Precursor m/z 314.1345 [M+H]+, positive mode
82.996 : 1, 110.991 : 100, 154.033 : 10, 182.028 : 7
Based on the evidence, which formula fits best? C14H20FN3O2S. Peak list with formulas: 182.028 C8H8NO2S+. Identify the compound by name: N-[2-(6-fluoro-6-methyl-1,4-diazepan-1-yl)-2-oxoethyl]-N-methylthiophene-3-carboxamide. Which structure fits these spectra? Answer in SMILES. CN(CC(=O)N1CCNCC(C)(F)C1)C(=O)c1ccsc1. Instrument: Bruker timsTOF Pro 2. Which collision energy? 40 eV. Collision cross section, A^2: 169.6.
